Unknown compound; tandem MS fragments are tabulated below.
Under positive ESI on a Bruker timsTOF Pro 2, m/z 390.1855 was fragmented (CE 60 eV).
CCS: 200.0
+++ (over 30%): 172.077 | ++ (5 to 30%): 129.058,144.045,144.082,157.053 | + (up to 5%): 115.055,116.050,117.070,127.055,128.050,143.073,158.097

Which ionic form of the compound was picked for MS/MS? [M+H]+. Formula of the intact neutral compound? C20H27N3O3S. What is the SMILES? CCc1cccc2c(C(=O)N3CCOC4(CCS(=O)(=NC)CC4)C3)c[nH]c12.
